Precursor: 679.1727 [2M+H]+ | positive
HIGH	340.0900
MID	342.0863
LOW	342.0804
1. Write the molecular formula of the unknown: C13H17N5O2S2
2. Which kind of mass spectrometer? Bruker timsTOF Pro 2
3. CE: 20 eV
4. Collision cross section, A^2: 232.4
